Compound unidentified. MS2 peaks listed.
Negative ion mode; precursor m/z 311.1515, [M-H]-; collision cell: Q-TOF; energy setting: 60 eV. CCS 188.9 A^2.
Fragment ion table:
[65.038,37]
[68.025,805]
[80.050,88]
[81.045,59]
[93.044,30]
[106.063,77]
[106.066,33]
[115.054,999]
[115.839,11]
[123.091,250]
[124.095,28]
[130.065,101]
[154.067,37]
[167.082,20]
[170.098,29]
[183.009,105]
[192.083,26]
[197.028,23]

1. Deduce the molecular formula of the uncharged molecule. C17H20N4O2
2. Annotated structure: O=C(O)C1CC(NC2CCc3ccccc32)C(n2ccnn2)C1
